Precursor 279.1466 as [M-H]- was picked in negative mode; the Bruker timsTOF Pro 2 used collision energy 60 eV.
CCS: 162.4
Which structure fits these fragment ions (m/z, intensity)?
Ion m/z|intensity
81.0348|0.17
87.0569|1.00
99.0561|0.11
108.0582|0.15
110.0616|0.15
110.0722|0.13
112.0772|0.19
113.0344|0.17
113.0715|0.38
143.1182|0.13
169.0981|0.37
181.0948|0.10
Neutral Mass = 280.1535
Precursor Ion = C13H19N4O3-
Formula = C13H20N4O3
Smiles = [nH]1ccnc1CN(C)C(=O)CN1CCCCC(O)C1=O
